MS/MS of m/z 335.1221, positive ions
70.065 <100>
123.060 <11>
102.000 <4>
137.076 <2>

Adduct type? [M+H]+. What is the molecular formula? C17H19FN2O2S. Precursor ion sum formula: C17H20FN2O2S+. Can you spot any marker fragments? 70.065 = pyrrolinium (proline/pyrrolidine immonium). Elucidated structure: Cc1ccc(CCC(=O)N2CCC(Oc3nccs3)C2)cc1F. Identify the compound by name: 3-(3-fluoro-4-methylphenyl)-1-[3-(1,3-thiazol-2-yloxy)pyrrolidin-1-yl]propan-1-one. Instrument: Orbitrap ID-X. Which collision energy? 60% (normalized).
